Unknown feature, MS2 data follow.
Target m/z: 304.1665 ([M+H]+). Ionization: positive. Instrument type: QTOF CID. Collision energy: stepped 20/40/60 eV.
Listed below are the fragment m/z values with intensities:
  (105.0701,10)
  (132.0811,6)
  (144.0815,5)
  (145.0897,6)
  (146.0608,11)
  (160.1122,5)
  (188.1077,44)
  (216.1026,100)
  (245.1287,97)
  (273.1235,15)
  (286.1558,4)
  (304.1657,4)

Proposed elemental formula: C16H21N3O3
Canonical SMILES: CNC(=O)CNC(=O)C1CCN(c2ccc(C)c(C)c2)C1=O
